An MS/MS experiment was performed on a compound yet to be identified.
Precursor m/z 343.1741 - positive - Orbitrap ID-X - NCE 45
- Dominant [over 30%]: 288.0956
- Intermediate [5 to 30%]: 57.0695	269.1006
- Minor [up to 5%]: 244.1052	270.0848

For [M+H]+ the neutral molecule weighs 343.1741 - 1.0073 = 342.1668.
Formula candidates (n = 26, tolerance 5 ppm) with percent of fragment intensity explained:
C16H21F3N4O +0.2 ppm, 19%
C14H18N10O +0.9 ppm, 19%
C14H26N6S2 +2.3 ppm, 19%
C19H20F2N4 +3.6 ppm, 19%
Candidates C16H21F3N4O and C14H18N10O share identical fragment coverage; final call C16H21F3N4O (+0.2 ppm, RDBE 7).
Explained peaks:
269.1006 C12H12F3N4+, loss of C4H10O
244.1052 C11H13F3N3+, loss of C5H9NO
57.0695 C4H9+, loss of C12H13F3N4O; butyl cation
Name: 5-tert-butyl-N-(2-methylpropyl)-7-(trifluoromethyl)pyrazolo[1,5-a]pyrimidine-2-carboxamide; Formula: C16H21F3N4O; SMILES: CC(C)CNC(=O)c1cc2nc(C(C)(C)C)cc(C(F)(F)F)n2n1
